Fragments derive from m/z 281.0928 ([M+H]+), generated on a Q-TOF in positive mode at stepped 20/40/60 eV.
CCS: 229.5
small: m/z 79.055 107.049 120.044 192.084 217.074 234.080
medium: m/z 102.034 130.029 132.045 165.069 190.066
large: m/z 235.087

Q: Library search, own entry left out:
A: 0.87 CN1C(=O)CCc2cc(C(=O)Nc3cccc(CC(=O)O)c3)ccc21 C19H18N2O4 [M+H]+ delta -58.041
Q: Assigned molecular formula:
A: C16H12N2O3
Q: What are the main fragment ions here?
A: 235.087 C15H11N2O+, 234.080 C15H10N2O+, 190.066 C14H8N+, 132.045 C8H6NO+, 130.029 C8H4NO+, 102.034 C7H4N+
Q: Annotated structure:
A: N#Cc1cccc(C(=O)Nc2cccc(CC(=O)O)c2)c1
